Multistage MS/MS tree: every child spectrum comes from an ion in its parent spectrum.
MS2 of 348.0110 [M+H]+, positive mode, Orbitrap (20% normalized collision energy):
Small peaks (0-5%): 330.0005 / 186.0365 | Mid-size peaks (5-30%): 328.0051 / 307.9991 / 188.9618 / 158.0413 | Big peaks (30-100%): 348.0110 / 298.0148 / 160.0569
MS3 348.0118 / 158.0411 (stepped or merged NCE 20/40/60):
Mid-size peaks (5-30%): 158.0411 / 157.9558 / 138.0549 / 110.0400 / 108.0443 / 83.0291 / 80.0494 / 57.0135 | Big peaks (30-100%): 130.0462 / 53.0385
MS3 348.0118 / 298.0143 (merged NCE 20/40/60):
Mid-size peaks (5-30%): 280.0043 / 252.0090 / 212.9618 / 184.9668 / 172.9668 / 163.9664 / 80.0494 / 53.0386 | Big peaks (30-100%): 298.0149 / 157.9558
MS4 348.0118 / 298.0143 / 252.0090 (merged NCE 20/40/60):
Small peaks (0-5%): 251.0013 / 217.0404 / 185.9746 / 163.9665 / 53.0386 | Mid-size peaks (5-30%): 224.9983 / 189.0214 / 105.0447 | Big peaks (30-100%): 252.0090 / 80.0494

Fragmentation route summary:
C13H10Cl2F2N3O2+, minus C6H4Cl2N2O gives C7H6F2NO+
C13H10Cl2F2N3O2+, minus CF2 gives C12H10Cl2N3O2+, minus CH2O2 gives C11H8Cl2N3+
formula: C13H9Cl2F2N3O2
smiles: O=C(Nc1ncc(Cl)cc1Cl)c1oc(C2CC2)nc1C(F)F
